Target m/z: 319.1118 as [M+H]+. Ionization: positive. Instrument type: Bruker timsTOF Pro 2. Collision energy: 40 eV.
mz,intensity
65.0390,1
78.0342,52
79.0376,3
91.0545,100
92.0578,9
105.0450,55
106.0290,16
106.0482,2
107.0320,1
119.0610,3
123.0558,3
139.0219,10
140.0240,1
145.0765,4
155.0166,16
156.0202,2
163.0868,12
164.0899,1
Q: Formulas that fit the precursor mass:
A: C16H15F5O (+0.7 ppm), C16H18N2O3S (+2.2 ppm), C8H14F4N6O3 (-5.7 ppm), C9H18F3N4O3P (-7.4 ppm); 66 CHNOPSFCl formulas within 10 ppm
Q: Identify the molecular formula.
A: C16H18N2O3S
Q: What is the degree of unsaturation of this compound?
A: 9
Q: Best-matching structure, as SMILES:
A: Cc1ccc(S(=O)(=O)CC(C)NC(=O)c2ccccn2)cc1
